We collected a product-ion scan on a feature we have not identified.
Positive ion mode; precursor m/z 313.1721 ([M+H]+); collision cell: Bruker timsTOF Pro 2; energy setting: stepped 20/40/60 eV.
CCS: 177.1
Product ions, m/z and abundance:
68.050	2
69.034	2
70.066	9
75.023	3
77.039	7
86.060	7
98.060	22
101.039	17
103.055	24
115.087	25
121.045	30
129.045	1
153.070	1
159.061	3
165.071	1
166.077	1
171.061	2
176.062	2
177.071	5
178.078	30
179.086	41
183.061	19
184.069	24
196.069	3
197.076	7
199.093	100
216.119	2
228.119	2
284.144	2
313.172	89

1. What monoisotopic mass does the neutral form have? 312.1638
2. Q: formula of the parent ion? C19H22FN2O+
3. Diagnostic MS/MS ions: 77.039 = phenyl, 70.066 = pyrrolinium (proline/pyrrolidine immonium)
4. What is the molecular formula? C19H21FN2O
5. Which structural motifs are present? amide, secondary amine, benzene ring, pyrrolidine, aryl fluoride
6. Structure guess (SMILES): O=C(NC(Cc1ccccc1)c1ccccc1F)C1CCNC1
7. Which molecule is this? N-[1-(2-fluorophenyl)-2-phenylethyl]pyrrolidine-3-carboxamide
